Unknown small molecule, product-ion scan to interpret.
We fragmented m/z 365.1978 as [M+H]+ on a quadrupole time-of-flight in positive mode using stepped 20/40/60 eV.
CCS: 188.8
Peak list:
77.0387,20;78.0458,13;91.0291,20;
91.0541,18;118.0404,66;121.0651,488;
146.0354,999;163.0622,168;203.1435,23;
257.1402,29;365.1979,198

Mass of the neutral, [M+H]+ basis: 365.1978 - 1.0073 = 364.1905 Da
Taking C21H24N4O2 from the 50 candidates at 10 ppm (+1.6 ppm error, RDBE 12).
Main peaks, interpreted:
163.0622 C7H7N4O+, loss of C14H18O
146.0354 C7H4N3O+, loss of C14H21NO
121.0651 C8H9O+, loss of C13H16N4O
118.0404 C6H4N3+, loss of C15H21NO2
Annotation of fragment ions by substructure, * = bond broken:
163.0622 *NC(=O)c1cnn2cccnc12
146.0354 *C(=O)c1cnn2cccnc12
118.0404 *c1cnn2cccnc12
This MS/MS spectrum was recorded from c1(C2(CNC(=O)c3cnn4cccnc34)CCCCC2)ccc(OC)cc1, which has the formula C21H24N4O2.
